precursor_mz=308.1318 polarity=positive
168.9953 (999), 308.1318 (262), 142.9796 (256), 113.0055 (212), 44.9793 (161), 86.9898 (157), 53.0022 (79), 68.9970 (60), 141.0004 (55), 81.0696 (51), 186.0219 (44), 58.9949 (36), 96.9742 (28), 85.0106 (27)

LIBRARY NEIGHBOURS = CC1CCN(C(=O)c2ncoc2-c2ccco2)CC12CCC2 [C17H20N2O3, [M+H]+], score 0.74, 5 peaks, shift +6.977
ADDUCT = [M+H]+
CANDIDATE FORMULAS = C14H15F2N5O (+0.2 ppm), C16H21NO3S (+1.0 ppm), C11H16F3N5O2 (-3.5 ppm); 14 CHNOPSFCl formulas within 5 ppm
FORMULA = C16H21NO3S
FRAGMENTS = 186.0219 C7H8NO3S+, 168.9953 C7H5O3S+, 142.9796 C5H3O3S+, 141.0004 C6H5O2S+, 113.0055 C5H5OS+, 86.9898 C3H3OS+, 81.0696 C6H9+, 53.0022 C3HO+
GROUPS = amide; pyrrolidine; thiophene
SMILES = CC1CC2CCCCC2N1C(=O)c1scc2c1OCCO2
INSTRUMENT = Orbitrap ID-X, MSn scans merged into one pseudo-MS2
COLLISION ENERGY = stepped or merged NCE 20/40/45/60
